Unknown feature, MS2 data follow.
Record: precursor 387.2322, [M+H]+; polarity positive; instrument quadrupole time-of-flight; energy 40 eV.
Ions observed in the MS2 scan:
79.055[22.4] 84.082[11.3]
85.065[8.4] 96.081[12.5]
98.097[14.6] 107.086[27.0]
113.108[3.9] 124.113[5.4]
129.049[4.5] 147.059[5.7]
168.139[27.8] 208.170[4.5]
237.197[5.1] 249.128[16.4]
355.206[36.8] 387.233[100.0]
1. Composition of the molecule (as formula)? C19H34N2O4S
2. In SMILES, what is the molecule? COC1CC2CC(NC3CCN(S(=O)(=O)C4CCOCC4)CC3)CC2C1
